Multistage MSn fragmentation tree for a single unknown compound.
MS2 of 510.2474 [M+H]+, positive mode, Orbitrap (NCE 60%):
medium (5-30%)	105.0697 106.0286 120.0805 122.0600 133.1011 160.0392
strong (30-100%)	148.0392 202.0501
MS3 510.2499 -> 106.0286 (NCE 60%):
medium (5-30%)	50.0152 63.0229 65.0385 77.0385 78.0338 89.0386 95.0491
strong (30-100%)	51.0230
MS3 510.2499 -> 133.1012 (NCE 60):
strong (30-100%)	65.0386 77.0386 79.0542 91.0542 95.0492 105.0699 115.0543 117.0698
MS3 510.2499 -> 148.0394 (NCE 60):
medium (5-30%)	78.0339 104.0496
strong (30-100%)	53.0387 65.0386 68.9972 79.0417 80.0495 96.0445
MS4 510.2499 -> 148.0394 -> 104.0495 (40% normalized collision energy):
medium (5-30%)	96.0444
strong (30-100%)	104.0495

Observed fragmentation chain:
C29H36NO7+ -(C19H23NO7)-> C10H13+
FORMULA: C29H35NO7
CLASS: Steroids and steroid derivatives
NAME: Pyripyropene O
SMILES: CC(=O)OCC1(C)C(OC(C)=O)CCC2(C)C3Cc4c(cc(-c5cccnc5)oc4=O)OC3(C)CCC12
